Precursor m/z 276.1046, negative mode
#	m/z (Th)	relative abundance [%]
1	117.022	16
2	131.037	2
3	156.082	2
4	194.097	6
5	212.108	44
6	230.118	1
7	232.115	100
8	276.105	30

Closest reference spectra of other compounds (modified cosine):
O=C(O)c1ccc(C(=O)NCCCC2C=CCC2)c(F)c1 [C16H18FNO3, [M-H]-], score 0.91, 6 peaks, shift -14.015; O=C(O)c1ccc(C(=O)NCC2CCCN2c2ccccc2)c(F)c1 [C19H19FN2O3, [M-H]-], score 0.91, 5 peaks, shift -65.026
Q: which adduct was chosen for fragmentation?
[M-H]-
Which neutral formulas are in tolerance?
C15H16FNO3 (+1.6 ppm), C10H19F4NOS (-1.7 ppm), C13H18F3NS (+2.4 ppm), C10H16F5NO2 (+6.3 ppm), C8H13F2N7O2 (+7.2 ppm); 21 CHNOPSFCl formulas within 10 ppm
Anyone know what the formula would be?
C15H16FNO3
Assign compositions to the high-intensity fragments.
232.115 C14H15FNO-, 212.108 C14H14NO-, 194.097 C14H12N-, 117.022 C7H3NO-
Rings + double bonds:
8
Give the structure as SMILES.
C(NC(=O)c1ccc(C(=O)O)cc1F)C1(C2CC2)CC1
Compound:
4-[({[1,1'-bi(cyclopropane)]-1-yl}methyl)carbamoyl]-3-fluorobenzoic acid
Which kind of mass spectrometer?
Bruker timsTOF Pro 2
Collision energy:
20 eV
Collision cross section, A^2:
174.0
